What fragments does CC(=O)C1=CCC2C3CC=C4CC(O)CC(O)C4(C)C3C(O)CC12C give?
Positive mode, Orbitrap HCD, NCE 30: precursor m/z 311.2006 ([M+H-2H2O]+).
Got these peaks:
s [>30%]: [67.0539 [C5H7+] / 201.1274 [C14H17O+] / 157.1010 [C12H13+] / 293.1905 [C21H25O+] / 81.0696 [C6H9+] / 311.2010 [C21H27O2+] / 159.1165 [C12H15+] / 267.1742 [C19H23O+] / 43.0177 [C2H3O+] / 145.1010 [C11H13+]]
m [5-30%]: [171.1168 [C13H15+] / 147.1165 [C11H15+] / 251.1796 [C19H23+] / 175.1120 [C12H15O+] / 183.1168 [C14H15+] / 135.0800 [C9H11O+]]
